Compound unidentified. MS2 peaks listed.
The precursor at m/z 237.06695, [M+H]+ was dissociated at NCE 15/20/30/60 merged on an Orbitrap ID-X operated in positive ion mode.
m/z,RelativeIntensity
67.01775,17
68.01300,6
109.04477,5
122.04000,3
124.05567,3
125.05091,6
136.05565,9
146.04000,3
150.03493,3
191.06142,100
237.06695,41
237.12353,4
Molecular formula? C11H9FN2O3. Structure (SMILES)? n1(-c2ccc(F)cc2)[nH]c(CC(=O)O)cc1=O.
